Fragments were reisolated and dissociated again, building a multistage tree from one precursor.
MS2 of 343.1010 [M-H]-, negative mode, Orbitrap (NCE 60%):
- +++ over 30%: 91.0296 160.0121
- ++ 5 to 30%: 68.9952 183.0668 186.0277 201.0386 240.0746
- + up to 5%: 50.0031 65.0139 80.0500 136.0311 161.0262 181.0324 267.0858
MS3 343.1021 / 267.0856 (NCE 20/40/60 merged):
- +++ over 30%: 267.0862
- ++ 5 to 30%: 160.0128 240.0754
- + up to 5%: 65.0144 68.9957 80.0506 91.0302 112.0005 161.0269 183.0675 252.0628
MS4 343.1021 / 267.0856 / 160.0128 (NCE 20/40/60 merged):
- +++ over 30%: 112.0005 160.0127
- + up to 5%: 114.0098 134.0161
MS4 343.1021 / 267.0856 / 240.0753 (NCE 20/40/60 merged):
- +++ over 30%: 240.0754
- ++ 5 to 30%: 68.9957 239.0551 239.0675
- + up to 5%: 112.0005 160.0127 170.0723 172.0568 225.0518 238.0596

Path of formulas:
C14H14F3N4O3-, minus C2H4O3 gives C12H10F3N4-, minus CHN gives C11H9F3N3-
Which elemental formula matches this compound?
C14H15F3N4O3
Molecular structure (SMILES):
COCC1(C(=O)O)CCN(c2nccn3nc(C(F)(F)F)cc23)C1
